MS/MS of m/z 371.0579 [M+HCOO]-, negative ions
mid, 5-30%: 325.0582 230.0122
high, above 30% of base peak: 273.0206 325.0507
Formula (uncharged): C15H16Cl2N2O2. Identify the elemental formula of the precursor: C16H17Cl2N2O4-. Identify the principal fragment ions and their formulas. 325.0507 C15H15Cl2N2O2-; 273.0206 C11H11Cl2N2O2-; 230.0122 C10H10Cl2NO-. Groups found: urea; benzene ring; aryl chloride; alkyne. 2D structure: C#CCCNC(=O)NC1CCCOc2c1ccc(Cl)c2Cl. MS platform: Bruker timsTOF Pro 2. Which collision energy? 20 eV. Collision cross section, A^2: 187.2.
